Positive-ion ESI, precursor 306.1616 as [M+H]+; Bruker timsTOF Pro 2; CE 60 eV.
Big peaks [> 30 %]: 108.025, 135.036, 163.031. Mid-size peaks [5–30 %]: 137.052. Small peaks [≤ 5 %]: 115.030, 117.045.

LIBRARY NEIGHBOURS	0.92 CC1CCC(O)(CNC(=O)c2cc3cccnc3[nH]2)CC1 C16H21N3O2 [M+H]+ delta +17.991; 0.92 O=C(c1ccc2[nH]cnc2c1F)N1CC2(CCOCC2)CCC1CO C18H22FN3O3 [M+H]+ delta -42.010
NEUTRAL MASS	305.1540
FORMULA	C16H20FN3O2
SMILES	O=C(NCCC1CCCCC1O)c1ccc2[nH]cnc2c1F
